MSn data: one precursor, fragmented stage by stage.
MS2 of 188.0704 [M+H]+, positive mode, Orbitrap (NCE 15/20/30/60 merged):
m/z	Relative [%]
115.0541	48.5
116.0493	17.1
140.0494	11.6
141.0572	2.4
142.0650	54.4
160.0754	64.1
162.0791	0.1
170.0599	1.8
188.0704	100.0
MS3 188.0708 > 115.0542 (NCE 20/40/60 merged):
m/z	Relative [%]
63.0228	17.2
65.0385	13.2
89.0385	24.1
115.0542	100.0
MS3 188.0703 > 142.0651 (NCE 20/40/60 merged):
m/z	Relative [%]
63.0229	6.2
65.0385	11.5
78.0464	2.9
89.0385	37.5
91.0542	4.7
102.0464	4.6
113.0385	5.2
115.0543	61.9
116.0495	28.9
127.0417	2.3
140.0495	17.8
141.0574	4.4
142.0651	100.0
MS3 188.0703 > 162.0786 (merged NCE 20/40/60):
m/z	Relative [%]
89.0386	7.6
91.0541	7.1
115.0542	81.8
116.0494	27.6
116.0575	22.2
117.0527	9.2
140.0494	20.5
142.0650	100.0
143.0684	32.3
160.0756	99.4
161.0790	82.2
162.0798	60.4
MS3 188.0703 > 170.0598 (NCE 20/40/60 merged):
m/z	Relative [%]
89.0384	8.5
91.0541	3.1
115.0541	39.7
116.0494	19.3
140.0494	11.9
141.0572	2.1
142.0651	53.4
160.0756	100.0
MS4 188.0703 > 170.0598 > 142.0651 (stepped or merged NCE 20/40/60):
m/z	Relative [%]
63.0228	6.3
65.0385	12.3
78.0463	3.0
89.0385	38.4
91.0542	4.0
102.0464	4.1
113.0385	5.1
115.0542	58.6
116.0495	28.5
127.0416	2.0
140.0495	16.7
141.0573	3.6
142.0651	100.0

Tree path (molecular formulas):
C11H10NO2+ -(CH2O2)-> C10H8N+
C11H10NO2+ -(H2O)-> C11H8NO+ -(CO)-> C10H8N+
Give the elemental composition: C11H9NO2. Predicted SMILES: Cc1ccc2nc(C(=O)O)ccc2c1.
